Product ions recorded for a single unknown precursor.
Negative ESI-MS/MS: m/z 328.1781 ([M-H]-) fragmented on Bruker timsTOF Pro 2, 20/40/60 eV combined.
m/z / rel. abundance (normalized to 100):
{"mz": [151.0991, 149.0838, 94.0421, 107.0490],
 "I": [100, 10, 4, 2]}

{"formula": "C17H23N5O2", "smiles": "c1(CNC(=O)N2CCC(c3nnc[nH]3)CC2)ccccc1OCC", "name": "N-[(2-ethoxyphenyl)methyl]-4-(4H-1,2,4-triazol-3-yl)piperidine-1-carboxamide"}
